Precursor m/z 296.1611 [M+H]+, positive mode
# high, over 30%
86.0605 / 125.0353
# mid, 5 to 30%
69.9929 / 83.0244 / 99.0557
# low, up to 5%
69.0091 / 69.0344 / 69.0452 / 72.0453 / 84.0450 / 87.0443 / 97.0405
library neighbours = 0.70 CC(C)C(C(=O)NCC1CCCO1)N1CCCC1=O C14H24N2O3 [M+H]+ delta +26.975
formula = C14H21N3O4
smiles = Cc1cc(NC(=O)NCCCC(=O)OC2CCCC2)no1
instrument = Bruker timsTOF Pro 2
collision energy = 60 eV
ccs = 171.5
